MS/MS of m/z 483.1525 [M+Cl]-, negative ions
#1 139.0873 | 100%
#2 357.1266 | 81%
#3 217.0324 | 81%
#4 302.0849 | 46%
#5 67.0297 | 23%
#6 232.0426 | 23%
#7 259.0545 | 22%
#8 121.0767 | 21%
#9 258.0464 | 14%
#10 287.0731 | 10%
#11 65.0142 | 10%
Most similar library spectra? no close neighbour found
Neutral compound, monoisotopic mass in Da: 448.1835
Which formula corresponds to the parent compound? C21H23F3N6O2
MS2 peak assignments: 259.0545 C11H5F2N6-
Compound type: Imidazopyrimidines / Purines and purine derivatives
SMILES: N(c1ncc2nc(Nc3c(F)cc(F)cc3F)n(C3CCOC3)c2n1)C1CCC(O)CC1
Any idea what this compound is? Tanzisertib
Instrument: Orbitrap ID-X
Which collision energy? 60% (normalized)
